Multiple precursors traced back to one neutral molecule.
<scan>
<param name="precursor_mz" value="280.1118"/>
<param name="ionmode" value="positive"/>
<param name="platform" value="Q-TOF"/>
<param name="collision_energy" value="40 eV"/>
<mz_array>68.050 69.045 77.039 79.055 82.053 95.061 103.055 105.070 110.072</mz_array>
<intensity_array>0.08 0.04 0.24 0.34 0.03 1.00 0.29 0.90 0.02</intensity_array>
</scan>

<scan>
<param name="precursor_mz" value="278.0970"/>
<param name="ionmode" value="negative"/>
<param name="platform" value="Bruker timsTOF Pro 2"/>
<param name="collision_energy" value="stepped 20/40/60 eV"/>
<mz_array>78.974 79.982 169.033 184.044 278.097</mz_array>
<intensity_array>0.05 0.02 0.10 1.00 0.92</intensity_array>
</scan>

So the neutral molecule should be 279.1045 from 280.1118 as [M+H]+; 279.1043 from 278.0970 as [M-H]-.
FORMULA	C13H17N3O2S
FRAGMENTS	from the [M+H]+ precursor, 105.070 C8H9+, 103.055 C8H7+, 95.061 C5H7N2+, 79.055 C6H7+, 77.039 C6H5+
SMILES	CCc1ccccc1S(=O)(=O)NCCc1cn[nH]c1
